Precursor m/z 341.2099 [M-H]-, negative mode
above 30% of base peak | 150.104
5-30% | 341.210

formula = C18H26N6O
rdbe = 9
smiles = O=C(NCc1ccn(C2CCCC2)n1)N1CCCCC1c1ncc[nH]1
instrument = Bruker timsTOF Pro 2
collision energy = 20 eV
ccs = 193.5
